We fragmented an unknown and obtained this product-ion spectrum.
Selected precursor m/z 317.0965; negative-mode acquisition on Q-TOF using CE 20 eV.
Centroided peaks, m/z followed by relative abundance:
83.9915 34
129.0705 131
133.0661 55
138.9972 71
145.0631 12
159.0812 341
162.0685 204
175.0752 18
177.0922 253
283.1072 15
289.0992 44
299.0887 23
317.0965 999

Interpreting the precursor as [M-H]- gives M = 317.0965 + 1.0073, i.e. 318.1038 Da.
65 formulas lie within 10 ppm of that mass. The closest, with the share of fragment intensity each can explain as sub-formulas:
C16H18N2O3S -0.1 ppm, 100%
C11H19ClN6OS +2.6 ppm, 98%
C10H19N6O2PS +3.1 ppm, 98%
C9H15FN8O2S +4.7 ppm, 98%
The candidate C16H18N2O3S wins on explained fragment intensity; error -0.1 ppm, RDBE 9.
Fragments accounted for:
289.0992 C15H17N2O2S-, loss of carbon monoxide (CO)
177.0922 C11H13O2-, loss of C5H4N2OS
162.0685 C10H10O2-, loss of C6H7N2OS
159.0812 C11H11O-, loss of C5H6N2O2S
138.9972 C5H3N2OS-, loss of C11H14O2
133.0661 C9H9O-, loss of C7H8N2O2S
129.0705 C10H9-, loss of C6H8N2O3S
Bond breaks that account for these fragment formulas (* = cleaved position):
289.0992 *c1ccc(C2(C(=O)NCc3nccs3)CC(O)C2)cc1
177.0922 *C1(c2ccc(OC)cc2)CC(O)C1
162.0685 *Oc1ccc(C2(*)CC(O)C2)cc1
159.0812 *C1CC(*)(c2ccc(OC)cc2)C1
Candidate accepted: COc1ccc(C2(C(=O)NCc3nccs3)CC(O)C2)cc1, C16H18N2O3S.
